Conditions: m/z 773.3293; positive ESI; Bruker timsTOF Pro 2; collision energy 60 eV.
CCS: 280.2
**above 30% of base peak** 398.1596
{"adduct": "[2M+Na]+", "formula": "C21H21N5O2"}
